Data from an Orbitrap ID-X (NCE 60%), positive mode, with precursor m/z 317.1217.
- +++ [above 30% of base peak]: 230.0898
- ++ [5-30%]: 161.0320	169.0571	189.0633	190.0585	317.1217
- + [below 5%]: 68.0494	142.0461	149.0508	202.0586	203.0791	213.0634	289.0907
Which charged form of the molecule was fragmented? [M+H]+. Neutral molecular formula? C13H15F3N4O2. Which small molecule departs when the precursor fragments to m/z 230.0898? C3H5NO2. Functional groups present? carbamate; pyrrolidine; pyrimidine; trifluoromethyl. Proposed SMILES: c1(N2CCC(N3CCOC3=O)C2)cc(C(F)(F)F)nc(C)n1.
